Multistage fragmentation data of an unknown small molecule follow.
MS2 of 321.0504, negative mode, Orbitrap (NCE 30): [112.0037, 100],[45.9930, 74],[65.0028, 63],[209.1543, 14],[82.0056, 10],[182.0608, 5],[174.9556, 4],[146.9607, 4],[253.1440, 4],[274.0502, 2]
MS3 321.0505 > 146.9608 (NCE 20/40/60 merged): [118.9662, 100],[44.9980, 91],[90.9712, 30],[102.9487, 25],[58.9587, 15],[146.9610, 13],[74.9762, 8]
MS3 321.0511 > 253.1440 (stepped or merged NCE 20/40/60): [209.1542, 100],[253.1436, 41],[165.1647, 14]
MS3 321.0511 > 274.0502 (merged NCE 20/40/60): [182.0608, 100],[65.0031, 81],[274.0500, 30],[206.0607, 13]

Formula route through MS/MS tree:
C17H9N2O5- -(HNO2)-> C17H8NO3-
{"adduct": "[M-H]-", "formula": "C17H10N2O5", "smiles": "O=C(Nc1ccc2c(c1)oc1ccccc12)c1ccc([N+](=O)[O-])o1"}
